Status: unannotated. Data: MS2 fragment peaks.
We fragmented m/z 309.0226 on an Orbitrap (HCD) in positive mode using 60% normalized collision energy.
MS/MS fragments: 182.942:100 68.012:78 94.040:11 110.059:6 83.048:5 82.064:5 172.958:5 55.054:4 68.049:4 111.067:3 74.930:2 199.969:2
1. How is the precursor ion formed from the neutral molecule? [M+H]+
2. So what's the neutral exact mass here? 308.0160
3. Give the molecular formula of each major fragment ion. 182.942 C7H4BrO+, 110.059 C6H8NO+, 94.040 C6H6O+, 83.048 C5H7O+, 68.012 C3H2NO+
4. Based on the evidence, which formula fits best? C13H13BrN2O2
5. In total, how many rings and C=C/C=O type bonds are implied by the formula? 8
6. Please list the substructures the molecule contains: amide; ketone; benzene ring; aryl bromide
7. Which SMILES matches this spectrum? O=C1C=C(NNC(=O)c2ccccc2Br)CCC1
